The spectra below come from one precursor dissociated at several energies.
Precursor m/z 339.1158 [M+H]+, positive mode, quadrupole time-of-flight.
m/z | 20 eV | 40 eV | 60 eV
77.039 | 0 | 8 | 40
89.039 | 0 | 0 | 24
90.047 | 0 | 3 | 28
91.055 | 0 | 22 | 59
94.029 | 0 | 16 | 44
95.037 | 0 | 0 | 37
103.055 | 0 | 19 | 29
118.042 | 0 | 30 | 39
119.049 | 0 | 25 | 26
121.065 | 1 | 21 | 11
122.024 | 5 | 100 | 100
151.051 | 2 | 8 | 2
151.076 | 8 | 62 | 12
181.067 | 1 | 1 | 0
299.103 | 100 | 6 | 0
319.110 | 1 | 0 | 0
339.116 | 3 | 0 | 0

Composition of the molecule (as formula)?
C16H16F2N2O4
Any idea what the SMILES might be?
COc1cc(CCNC(=O)c2ccc(=O)[nH]c2)ccc1OC(F)F
